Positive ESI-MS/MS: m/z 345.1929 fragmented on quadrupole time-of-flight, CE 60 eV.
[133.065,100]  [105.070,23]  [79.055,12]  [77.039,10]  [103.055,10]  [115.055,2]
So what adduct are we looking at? [M+H]+
Formula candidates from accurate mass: C9H26FN8O3P (+2.0 ppm), C18H24N4O3 (+2.3 ppm), C15H28N4O3S (-7.5 ppm); 41 CHNOPSFCl formulas within 10 ppm
Composition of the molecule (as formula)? C18H24N4O3
Do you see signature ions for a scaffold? 77.039 = phenyl
Substructure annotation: methoxy; tertiary amine; benzene ring; pyrrolidine
Structure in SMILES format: CCn1c(C2CC(OC)CN2Cc2ccc3c(c2)CCO3)n[nH]c1=O
